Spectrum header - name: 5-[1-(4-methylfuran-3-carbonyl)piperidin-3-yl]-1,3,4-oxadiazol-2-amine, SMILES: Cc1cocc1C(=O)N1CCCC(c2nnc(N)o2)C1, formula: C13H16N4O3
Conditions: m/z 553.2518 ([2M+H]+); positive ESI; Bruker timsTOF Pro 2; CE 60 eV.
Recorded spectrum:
109.028;100 / 152.083;44 / 194.056;29
